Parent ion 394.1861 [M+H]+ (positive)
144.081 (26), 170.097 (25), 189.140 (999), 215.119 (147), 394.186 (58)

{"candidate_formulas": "C14H28FN7OS2 (+1.9 ppm), C19H22F3N5O (+3.0 ppm), C15H29FN5O2PS (+6.3 ppm); 82 CHNOPSFCl formulas within 10 ppm", "formula": "C19H22F3N5O", "smiles": "CCn1ncc(NC(=O)N2CCCN3c4ccccc4CC3C2)c1C(F)(F)F", "instrument": "Bruker timsTOF Pro 2", "collision_energy": "20 eV", "ccs": "187.7"}
